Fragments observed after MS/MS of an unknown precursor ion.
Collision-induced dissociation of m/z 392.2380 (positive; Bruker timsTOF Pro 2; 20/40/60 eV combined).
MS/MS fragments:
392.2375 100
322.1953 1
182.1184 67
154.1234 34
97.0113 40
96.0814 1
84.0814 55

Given [M+H]+, one obtains M = 392.2380 - 1.0073 = 391.2307 Da.
A 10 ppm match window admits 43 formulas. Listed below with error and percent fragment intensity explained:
C17H33N3O7 -2.9 ppm, 100%
C21H33N3O2S +3.5 ppm, 100%
C13H29N9O5 +4.0 ppm, 100%
Coverage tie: C21H33N3O2S and C17H33N3O7. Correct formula C21H33N3O2S, mass error +3.5 ppm, RDBE 7.
The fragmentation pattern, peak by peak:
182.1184 C10H16NO2+, loss of C11H18N2S
154.1234 C9H16NO+, loss of C12H18N2OS
97.0113 C5H5S+, loss of C16H29N3O2
84.0814 C5H10N+, loss of C16H24N2O2S; tetrahydropyridinium (piperidine type)
Suggested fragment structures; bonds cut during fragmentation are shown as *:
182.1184 *C(=O)C1CCCCN1C(=O)C(C)C
154.1234 *C1CCCCN1C(=O)C(C)C
97.0113 *Cc1cccs1
This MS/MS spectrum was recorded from CC(C)C(=O)N1CCCCC1C(=O)NCC1CCCN(Cc2cccs2)C1, which has the formula C21H33N3O2S.
